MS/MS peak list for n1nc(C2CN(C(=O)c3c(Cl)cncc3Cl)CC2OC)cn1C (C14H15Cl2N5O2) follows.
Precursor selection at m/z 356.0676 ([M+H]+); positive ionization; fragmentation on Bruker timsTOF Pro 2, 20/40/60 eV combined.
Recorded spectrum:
masses = [107.0611, 109.9799, 118.9457, 121.0767, 122.0842, 145.9566, 173.9514, 324.0410, 356.0679]
heights = [24, 26, 17, 15, 21, 43, 100, 10, 62]
label = ["C6H7N2+", "C5HClN+", "", "C7H9N2+", "C7H10N2+", "C5H2Cl2N+", "C6H2Cl2NO+", "C13H12Cl2N5O+", "C14H16Cl2N5O2+"]
Ion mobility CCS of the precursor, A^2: 173.8
